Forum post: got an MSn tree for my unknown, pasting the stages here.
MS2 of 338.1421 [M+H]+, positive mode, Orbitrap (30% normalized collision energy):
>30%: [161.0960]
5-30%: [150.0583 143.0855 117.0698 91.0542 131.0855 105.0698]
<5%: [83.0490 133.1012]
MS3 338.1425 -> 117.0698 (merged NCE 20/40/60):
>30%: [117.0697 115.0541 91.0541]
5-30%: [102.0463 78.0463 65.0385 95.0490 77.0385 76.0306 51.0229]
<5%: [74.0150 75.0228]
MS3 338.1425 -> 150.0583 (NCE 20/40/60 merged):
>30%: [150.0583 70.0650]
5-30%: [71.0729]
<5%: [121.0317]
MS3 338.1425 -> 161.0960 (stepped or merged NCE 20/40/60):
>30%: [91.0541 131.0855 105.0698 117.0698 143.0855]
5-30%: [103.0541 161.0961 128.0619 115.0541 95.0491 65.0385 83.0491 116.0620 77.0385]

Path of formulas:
C17H24NO4S+ -(C8H15NO4S)-> C9H9+
C17H24NO4S+ -(C12H12O2)-> C5H12NO2S+
C17H24NO4S+ -(C6H11NO3S)-> C11H13O+
1. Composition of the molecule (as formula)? C17H23NO4S
2. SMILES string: CS(=O)(=O)C1CCN(C(=O)C2(c3ccccc3)CCOCC2)C1
